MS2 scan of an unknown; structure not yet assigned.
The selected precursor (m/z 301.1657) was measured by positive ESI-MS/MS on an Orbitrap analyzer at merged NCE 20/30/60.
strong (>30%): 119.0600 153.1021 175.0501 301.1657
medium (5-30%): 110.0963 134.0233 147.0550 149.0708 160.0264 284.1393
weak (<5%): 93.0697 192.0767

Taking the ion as [M+H]+, the neutral mass is 301.1657 - 1.0073 = 300.1584 Da.
Formula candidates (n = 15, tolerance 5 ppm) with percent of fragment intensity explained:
C16H20N4O2 -0.7 ppm, 100%
C8H22ClFN8O -1.6 ppm, 47%
C9H17FN10O +4.5 ppm, 42%
Chosen: C16H20N4O2. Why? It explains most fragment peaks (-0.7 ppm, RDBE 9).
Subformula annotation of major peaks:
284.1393 C16H18N3O2+, loss of ammonia (H3N)
175.0501 C9H7N2O2+, loss of C7H14N2
153.1021 C8H13N2O+, loss of C8H8N2O
134.0233 C7H4NO2+, loss of C9H17N3
119.0600 C7H7N2+, loss of C9H14N2O2
Match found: C16H20N4O2 / Cn1cc(-c2ccoc2C(=O)N2CC3CCCC3(N)C2)cn1
